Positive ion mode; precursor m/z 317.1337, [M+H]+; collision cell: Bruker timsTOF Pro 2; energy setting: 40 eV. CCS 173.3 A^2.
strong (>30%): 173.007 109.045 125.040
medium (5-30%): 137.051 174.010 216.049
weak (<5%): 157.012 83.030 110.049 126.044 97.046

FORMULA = C14H21FN2O3S
SMILES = CCC(C)NC(=O)C(C)NS(=O)(=O)c1ccc(C)cc1F
NAME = N-(butan-2-yl)-2-(2-fluoro-4-methylbenzenesulfonamido)propanamide
